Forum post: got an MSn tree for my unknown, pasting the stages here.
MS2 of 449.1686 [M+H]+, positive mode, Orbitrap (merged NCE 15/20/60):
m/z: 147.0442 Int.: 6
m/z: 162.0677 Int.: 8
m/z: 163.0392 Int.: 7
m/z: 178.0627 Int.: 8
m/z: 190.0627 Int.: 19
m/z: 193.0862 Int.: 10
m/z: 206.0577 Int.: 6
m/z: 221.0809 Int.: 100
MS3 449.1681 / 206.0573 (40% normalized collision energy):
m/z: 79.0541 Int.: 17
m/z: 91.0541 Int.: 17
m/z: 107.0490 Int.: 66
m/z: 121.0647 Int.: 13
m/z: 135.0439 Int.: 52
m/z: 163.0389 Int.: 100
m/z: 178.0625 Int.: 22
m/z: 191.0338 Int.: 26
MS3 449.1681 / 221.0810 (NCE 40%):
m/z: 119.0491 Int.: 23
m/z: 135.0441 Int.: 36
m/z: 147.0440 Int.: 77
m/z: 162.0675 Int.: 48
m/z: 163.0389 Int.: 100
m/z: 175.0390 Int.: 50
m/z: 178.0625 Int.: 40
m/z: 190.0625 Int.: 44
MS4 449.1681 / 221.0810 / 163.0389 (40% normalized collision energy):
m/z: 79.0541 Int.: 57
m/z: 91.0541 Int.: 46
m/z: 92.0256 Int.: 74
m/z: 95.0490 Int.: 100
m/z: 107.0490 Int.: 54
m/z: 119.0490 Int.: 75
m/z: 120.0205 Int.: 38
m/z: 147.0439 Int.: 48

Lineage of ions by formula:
C23H24F3N2O4+, minus C12H14F3N2 gives C11H10O4+
C23H24F3N2O4+, minus C11H11F3N2 gives C12H13O4+, minus C3H6O gives C9H7O3+
- Provide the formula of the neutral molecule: C23H23F3N2O4
- Structure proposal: FC(F)(F)c1cc2ccccc2n1CCNC(=O)C=Cc1cc(OC)c(OC)c(OC)c1
- Proposed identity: TG6-10-1
